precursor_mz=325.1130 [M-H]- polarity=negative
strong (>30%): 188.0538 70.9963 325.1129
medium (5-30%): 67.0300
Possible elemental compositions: C17H18N4OS (+0.4 ppm), C14H25ClFO3P (-3.4 ppm), C10H15FN10S (+5.2 ppm), C9H16F6N4O2 (+7.8 ppm), C17H23FOS2 (+8.7 ppm); 52 CHNOPSFCl formulas within 10 ppm. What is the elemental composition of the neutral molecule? C17H18N4OS. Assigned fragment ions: 188.0538 C11H10NS-; 67.0300 C3H3N2-. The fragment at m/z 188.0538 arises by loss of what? C6H7N3O. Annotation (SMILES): Cc1nc(Cc2ccccc2)sc1C(=O)NCCn1ccnc1. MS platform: Bruker timsTOF Pro 2. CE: stepped 20/40/60 eV. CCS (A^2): 187.7.
